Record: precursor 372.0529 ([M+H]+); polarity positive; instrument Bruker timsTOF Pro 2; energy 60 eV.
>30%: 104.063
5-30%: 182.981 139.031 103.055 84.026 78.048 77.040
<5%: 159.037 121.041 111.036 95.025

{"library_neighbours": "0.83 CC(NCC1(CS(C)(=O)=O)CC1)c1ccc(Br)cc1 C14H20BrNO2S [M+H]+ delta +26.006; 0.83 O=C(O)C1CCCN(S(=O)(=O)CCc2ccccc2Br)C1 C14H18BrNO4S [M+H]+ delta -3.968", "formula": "C15H16BrF2N3O", "precursor_ion": "C15H17BrF2N3O+", "rdbe": "8", "groups": "amide; benzene ring; pyrazole; aryl bromide", "smiles": "CN(CCc1cccc(Br)c1)C(=O)c1ccnn1CC(F)F"}
